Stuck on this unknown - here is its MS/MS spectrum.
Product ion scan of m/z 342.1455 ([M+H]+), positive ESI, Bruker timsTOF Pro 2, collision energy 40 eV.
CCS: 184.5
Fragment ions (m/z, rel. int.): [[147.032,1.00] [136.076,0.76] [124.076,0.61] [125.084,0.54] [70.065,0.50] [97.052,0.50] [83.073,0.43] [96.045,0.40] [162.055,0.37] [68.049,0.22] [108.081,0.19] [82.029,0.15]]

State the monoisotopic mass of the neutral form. 341.1376
Which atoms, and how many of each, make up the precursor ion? C18H20N3O4+
Fragment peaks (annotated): 147.032 C8H5NO2+, 136.076 C8H10NO+, 125.084 C7H11NO+, 124.076 C7H10NO+, 97.052 C5H7NO+, 96.045 C5H6NO+, 83.073 C5H9N+, 70.065 C4H8N+
Give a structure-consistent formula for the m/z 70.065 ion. C4H8N+
The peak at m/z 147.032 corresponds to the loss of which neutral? C10H15N2O2
Marker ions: 70.065 = pyrrolinium (proline/pyrrolidine immonium)
Deduce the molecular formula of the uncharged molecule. C18H19N3O4
Number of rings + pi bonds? 11
What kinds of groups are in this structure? amide; methoxy; nitrile; benzene ring; pyrrolidine
Proposed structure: c1c(C#N)ccc(OCC(=O)N2CCCC2c2cc(C)no2)c1OC
